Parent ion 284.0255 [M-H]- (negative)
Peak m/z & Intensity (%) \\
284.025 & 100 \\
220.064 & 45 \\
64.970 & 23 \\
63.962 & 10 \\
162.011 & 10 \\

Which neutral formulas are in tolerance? C7H10F2N3O5P (+0.6 ppm), C12H4F5N3 (+0.8 ppm), C9H5F6N3O (-3.2 ppm), C11H12ClN3O2S (-3.9 ppm); 24 CHNOPSFCl formulas within 5 ppm. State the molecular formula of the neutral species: C11H12ClN3O2S. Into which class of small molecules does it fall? Organoheterocyclic compounds / Isoquinolines and derivatives. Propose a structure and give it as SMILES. NCCNS(=O)(=O)c1ccc(Cl)c2ccncc12. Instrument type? Orbitrap ID-X. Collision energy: stepped or merged NCE 20/30/60.
